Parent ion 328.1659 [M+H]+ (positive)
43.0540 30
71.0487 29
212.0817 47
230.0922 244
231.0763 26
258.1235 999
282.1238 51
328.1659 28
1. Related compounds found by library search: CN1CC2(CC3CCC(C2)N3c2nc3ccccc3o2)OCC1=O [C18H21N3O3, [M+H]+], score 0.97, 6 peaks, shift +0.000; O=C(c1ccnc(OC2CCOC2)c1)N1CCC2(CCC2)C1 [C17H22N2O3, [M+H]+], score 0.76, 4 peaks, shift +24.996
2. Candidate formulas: C18H21N3O3 (+1.0 ppm), C16H23F2N3S (+1.7 ppm), C12H27Cl2N5O (-2.0 ppm), C13H22ClN7O (+3.6 ppm); 18 CHNOPSFCl formulas within 5 ppm
3. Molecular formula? C18H21N3O3
4. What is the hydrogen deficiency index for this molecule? 10
5. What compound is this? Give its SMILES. CCOC(=O)c1c(C)nc(-c2ccccc2)nc1NC(=O)C(C)C
6. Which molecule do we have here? ethyl 4-(isobutyrylamino)-6-methyl-2-phenyl-5-pyrimidinecarboxylate
7. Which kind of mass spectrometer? Orbitrap ID-X
8. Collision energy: NCE 30%
